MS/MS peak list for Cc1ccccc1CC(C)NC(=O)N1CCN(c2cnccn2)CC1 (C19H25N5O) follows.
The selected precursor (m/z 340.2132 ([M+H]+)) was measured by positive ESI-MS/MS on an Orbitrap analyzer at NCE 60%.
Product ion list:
> 165.113   0.05 = C8H13N4+
> 149.082   0.02 = C7H9N4+
> 148.087   0.05 = C8H10N3+
> 122.071   1.00 = C6H8N3+
> 105.070   0.14 = C8H9+
> 97.039   0.05 = C4H5N2O+
> 95.060   0.10 = C5H7N2+
> 82.052   0.02 = C4H6N2+
> 70.065   0.03 = C4H8N+
> 44.049   0.04 = C2H6N+
